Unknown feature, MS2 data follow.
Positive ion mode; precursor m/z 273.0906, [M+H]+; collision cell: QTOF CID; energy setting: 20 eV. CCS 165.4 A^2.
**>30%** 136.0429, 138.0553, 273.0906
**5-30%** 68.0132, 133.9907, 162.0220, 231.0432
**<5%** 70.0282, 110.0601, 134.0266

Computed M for [M+H]+: 273.0906 - 1.0073 = 272.0833
For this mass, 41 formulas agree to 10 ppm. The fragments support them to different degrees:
C9H10F2N6O2 0.0 ppm, 94%
C11H16N2O4S +0.9 ppm, 100%
C10H14FN4O2P -1.9 ppm, 94%
C12H9FN6O +4.2 ppm, 97%
The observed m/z 133.9907 matches C3H4NO3S+, which is contained in C11H16N2O4S and absent from C12H9FN6O.
Assigned: C11H16N2O4S; ppm error +0.9; rings + double bonds 5.
Breaking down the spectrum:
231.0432 C8H11N2O4S+, loss of propene (C3H6)
162.0220 C5H8NO3S+, loss of C6H9NO
138.0553 C7H8NO2+, loss of C4H9NO2S
136.0429 C4H10NO2S+, loss of C7H7NO2
68.0132 C3H2NO+, loss of C8H15NO3S
Fragmentation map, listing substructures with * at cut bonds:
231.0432 *c1cc(C(=O)N2CCS(=O)(=O)CC2)on1
162.0220 *C(=O)N1CCS(=O)(=O)CC1
138.0553 *C(=O)c1cc(C(C)C)no1
136.0429 *N1CCS(=O)(=O)CC1
Formula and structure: C11H16N2O4S; CC(C)c1cc(C(=O)N2CCS(=O)(=O)CC2)on1
